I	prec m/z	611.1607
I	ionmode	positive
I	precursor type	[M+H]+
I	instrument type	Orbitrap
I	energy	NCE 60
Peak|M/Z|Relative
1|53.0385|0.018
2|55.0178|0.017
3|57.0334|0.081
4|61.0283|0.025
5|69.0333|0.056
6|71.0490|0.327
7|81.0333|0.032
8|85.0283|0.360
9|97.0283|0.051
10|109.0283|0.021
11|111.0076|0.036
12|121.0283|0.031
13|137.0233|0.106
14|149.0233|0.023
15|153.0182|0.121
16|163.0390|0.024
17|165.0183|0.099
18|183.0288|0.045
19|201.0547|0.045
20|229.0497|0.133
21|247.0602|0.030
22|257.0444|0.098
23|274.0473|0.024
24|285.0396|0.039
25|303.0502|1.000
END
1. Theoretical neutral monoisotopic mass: 610.1534
2. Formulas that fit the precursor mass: C28H35Cl2F3O5S (0.0 ppm), C27H30O16 (+0.1 ppm), C29H27FN4O8S (+0.1 ppm), C23H31F5O11S (+4.4 ppm); 502 CHNOPSFCl formulas within 5 ppm
3. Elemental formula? C27H30O16
4. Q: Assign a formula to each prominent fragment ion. 303.0502 C15H11O7+; 85.0283 C4H5O2+; 71.0490 C4H7O+
5. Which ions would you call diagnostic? 153.0182 = flavonoid A-ring RDA ion (1,3A+)
6. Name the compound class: Flavonoid glycosides
7. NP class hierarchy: Shikimates and Phenylpropanoids / Flavonoids / Flavonols
8. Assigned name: RUTIN
9. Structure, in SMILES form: CC1OC(OCC2OC(Oc3c(-c4ccc(O)c(O)c4)oc4cc(O)cc(O)c4c3=O)C(O)C(O)C2O)C(O)C(O)C1O
10. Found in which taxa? Hypericum perforatum, Styphnolobium japonicum, Vitis vinifera, Ginkgo biloba and 666 more
